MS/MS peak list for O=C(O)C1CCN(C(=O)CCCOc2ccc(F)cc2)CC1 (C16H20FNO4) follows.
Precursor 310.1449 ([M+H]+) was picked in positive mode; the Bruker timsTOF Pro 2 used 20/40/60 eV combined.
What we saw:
84.0815 45 C5H10N+
110.0607 51
112.0766 62 C6H10NO+
128.0715 34 C6H10NO2+
130.0873 110 C6H12NO2+
156.0666 30
181.0665 25 C10H10FO2+
198.1137 999
310.1456 177 C16H21FNO4+
CCS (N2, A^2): 175.4
